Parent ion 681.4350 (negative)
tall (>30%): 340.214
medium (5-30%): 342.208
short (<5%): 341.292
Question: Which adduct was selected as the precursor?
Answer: [2M-H]-
Question: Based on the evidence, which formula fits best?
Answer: C19H27N5O
Question: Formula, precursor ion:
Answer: C38H53N10O2-
Question: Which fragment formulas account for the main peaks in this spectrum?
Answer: 340.214 C19H26N5O-
Question: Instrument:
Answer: Bruker timsTOF Pro 2
Question: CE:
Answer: 60 eV
